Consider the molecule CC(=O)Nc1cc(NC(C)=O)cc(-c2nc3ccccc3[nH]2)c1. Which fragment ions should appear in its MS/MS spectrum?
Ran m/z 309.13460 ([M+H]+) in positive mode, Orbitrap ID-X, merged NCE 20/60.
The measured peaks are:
208.08681:11 C13H10N3+
225.11344:50 C13H13N4+
226.09754:9
250.09745:3 C15H12N3O+
267.12412:20 C15H15N4O+
309.13425:100 C17H17N4O2+
